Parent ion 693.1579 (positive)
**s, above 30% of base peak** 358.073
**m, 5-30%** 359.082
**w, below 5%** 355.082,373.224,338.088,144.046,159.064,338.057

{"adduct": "[2M+Na]+", "formula": "C16H17NO5S", "smiles": "c1(S(=O)(=O)N(C)c2ccccc2OC)cccc(CC(=O)O)c1", "instrument": "Bruker timsTOF Pro 2", "collision_energy": "stepped 20/40/60 eV", "ccs": "240.4"}
